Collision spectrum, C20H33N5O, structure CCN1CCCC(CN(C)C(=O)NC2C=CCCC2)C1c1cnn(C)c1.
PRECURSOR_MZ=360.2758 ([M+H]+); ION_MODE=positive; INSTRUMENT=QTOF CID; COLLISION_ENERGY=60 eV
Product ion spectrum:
72.0810 | 10 <C4H10N+>
79.0545 | 10 <C6H7+>
81.0697 | 10 <C6H9+>
94.0652 | 18 <C6H8N+>
95.0607 | 100 <C5H7N2+>
108.0812 | 22 <C7H10N+>
120.0688 | 13 <C7H8N2+>
135.0922 | 43 <C8H11N2+>
